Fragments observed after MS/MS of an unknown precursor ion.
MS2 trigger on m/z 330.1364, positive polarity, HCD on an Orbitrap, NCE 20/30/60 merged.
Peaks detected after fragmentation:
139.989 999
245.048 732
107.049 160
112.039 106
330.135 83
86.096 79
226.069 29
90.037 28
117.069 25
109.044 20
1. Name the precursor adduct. [M+H]+
2. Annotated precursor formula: C18H21ClN3O+
3. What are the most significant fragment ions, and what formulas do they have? 245.048 C13H10ClN2O+, 139.989 C6H3ClNO+, 86.096 C5H12N+
4. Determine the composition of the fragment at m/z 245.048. C13H10ClN2O+
5. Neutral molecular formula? C18H20ClN3O
6. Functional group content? amide; tertiary amine; benzene ring; pyridine; piperidine; aryl chloride
7. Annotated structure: O=C(Nc1ccc(CN2CCCCC2)cc1)c1cccnc1Cl
